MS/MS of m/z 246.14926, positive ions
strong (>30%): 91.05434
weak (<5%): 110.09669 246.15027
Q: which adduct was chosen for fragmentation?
[M+H]+
Neutral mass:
245.1416
Molecular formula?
C15H19NO2
What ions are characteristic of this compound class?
91.05434 = benzyl/tropylium
Hydrogen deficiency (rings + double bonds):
7
Connectivity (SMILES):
O=C(OCc1ccccc1)C1CC2CCCC2N1
Which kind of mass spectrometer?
Orbitrap ID-X
Energy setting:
NCE 30%
